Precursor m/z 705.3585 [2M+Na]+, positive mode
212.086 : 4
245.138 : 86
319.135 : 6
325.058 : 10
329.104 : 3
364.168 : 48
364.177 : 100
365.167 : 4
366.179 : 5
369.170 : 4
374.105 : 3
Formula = C18H23N5O2
Fragments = 245.138 C11H18N4NaO+
Smiles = CN(C(=O)C1CCCN(C(=O)Nc2ccccc2)C1)c1cnn(C)c1
Instrument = Bruker timsTOF Pro 2
Collision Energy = 60 eV
Ccs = 265.7
